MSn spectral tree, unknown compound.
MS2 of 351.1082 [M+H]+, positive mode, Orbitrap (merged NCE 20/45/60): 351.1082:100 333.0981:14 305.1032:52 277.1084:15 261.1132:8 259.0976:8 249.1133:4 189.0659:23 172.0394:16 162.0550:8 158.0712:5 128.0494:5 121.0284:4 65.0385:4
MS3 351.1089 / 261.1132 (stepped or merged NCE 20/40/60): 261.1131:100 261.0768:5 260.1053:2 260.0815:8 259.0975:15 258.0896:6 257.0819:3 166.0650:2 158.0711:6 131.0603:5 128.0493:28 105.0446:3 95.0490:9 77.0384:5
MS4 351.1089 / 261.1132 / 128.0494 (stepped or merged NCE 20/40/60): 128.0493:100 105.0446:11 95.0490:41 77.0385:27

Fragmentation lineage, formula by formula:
C18H15N4O4+, minus C2H2O4 gives C16H13N4+
Give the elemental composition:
C18H14N4O4
Proposed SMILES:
O=C(O)c1cccc(Nc2ccnc(Nc3cccc(C(=O)O)c3)n2)c1
